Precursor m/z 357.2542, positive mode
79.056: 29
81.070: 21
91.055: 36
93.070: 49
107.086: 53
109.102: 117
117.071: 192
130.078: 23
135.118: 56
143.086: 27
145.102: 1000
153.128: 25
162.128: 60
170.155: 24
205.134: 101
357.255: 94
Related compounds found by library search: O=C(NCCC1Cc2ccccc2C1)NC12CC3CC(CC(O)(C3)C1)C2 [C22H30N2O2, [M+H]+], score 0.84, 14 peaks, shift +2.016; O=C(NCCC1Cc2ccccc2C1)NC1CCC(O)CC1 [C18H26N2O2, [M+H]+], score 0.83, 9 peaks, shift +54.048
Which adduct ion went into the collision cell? [M+H]+
Formula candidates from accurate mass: C15H32N8S (-0.4 ppm), C17H35F3N2S (-1.1 ppm), C22H32N2O2 (+1.5 ppm), C19H36ClF3 (+3.3 ppm), C14H33FN4O5 (+9.6 ppm); 23 CHNOPSFCl formulas within 10 ppm
Composition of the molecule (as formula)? C22H32N2O2
Fragment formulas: 205.134 C12H17N2O+, 162.128 C11H16N+, 145.102 C11H13+, 135.118 C10H15+, 117.071 C9H9+, 109.102 C8H13+, 107.086 C8H11+, 93.070 C7H9+
Substructures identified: urea, benzene ring
Tentative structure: O=C(NCCC1Cc2ccccc2C1)NC1CCC2(CCOCC2)CC1
Instrument: Bruker timsTOF Pro 2
Which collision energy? 40 eV
CCS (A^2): 193.3
